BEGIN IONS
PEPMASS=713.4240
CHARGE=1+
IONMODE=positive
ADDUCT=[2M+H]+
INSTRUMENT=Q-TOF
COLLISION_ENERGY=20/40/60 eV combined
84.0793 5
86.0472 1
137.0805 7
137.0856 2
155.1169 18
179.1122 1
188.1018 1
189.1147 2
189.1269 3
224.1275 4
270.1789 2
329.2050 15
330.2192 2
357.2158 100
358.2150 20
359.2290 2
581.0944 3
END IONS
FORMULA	C17H24N8O
SMILES	CN1CCCC(N2CC3CN(c4nccn5nnnc45)CC3(C)C2)C1=O
